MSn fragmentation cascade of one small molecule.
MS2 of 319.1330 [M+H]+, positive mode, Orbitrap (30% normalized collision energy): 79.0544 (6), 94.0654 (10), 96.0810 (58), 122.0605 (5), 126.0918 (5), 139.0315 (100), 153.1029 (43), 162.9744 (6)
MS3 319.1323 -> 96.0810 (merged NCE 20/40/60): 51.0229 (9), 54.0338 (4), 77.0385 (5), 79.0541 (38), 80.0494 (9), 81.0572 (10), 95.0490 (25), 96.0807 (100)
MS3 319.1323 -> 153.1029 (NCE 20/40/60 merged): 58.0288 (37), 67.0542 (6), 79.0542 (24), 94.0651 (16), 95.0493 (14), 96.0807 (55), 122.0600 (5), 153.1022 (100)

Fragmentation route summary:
C16H20ClN4O+ -(C10H10ClN3O)-> C6H10N+
1. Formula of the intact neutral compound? C16H19ClN4O
2. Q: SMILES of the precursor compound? CC(c1ccc(Cl)cc1)N(C)C(=O)C1CCc2n[nH]nc2C1
